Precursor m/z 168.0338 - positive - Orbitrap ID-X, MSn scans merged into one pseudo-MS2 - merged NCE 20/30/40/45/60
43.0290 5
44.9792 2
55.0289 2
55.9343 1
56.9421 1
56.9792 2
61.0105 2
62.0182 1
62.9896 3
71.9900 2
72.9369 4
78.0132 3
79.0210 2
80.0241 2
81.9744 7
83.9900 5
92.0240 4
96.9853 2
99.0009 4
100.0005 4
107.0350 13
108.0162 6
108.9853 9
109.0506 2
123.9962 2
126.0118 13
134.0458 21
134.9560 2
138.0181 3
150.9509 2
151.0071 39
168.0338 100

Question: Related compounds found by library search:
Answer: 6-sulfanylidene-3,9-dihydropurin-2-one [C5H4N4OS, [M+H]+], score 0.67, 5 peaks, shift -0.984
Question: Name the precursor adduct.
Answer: [M+H]+
Question: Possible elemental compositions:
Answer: C5H5N5S (-0.3 ppm), C6H11Cl2N (-2.0 ppm), C4H7ClFN3O (+2.1 ppm)
Question: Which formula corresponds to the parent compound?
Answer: C5H5N5S
Question: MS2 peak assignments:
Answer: 151.0071 C5H3N4S+, 134.0458 C5H4N5+
Question: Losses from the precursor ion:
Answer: H3N (ammonia) to 151.0071, H2S (hydrogen sulfide) to 134.0458
Question: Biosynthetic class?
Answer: Alkaloids > Pseudoalkaloids > Purine alkaloids
Question: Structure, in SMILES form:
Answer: Nc1nc(S)c2[nH]cnc2n1
Question: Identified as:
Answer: 6-Thioguanine
Question: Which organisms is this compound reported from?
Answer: Paris polyphylla
